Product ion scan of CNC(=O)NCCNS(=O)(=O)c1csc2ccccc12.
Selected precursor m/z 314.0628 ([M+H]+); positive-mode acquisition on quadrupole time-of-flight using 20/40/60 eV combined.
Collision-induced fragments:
strong (>30%): 89.039 133.011 [C8H5S+] 149.006 196.973 [C8H5O2S2+] 257.041 [C10H13N2O2S2+]
medium (5-30%): 101.071 [C4H9N2O+] 121.011 123.023 180.978 [C8H5OS2+] 240.015 [C10H10NO2S2+]
weak (<5%): 193.080 210.004 [C9H8NOS2+]
CCS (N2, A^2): 169.5
